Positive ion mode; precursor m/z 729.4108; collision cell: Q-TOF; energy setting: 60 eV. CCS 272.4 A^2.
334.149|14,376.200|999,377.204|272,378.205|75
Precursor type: [2M+Na]+. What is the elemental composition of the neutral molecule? C21H27N3O2. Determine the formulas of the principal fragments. 376.200 C21H27N3NaO2+.
